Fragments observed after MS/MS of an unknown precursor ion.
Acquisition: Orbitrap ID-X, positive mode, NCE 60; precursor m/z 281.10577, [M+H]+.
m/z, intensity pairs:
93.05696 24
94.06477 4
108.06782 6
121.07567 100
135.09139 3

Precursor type [M+H]+; M(neutral) = 281.10577 - 1.0073 = 280.0985 Da.
With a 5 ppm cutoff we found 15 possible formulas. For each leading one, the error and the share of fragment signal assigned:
C9H14F2N4O4 +0.7 ppm, 100%
C14H17ClN2O2 +2.3 ppm, 100%
C12H16N4O2S -3.2 ppm, 100%
C10H10F2N8 -4.1 ppm, 100%
C12H13F5N2 -5.0 ppm, 100%
Tie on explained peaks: C12H16N4O2S vs C10H10F2N8. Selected C12H16N4O2S at -3.2 ppm, RDBE 7.
Can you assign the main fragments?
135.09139 C8H11N2+, loss of C4H6N2O2S
121.07567 C7H9N2+, loss of C5H8N2O2S
108.06782 C6H8N2+, loss of C6H9N2O2S
94.06477 C6H8N+, loss of C6H9N3O2S
93.05696 C6H7N+, loss of C6H10N3O2S
The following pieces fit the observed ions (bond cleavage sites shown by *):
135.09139 *N(CC)c1cccnc1C
108.06782 *N(*)c1cccnc1C
94.06477 *c1cccnc1C
93.05696 *c1cccnc1C
Record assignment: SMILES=CCN(c1cccnc1C)S(=O)(=O)c1ccnn1C; formula=C12H16N4O2S
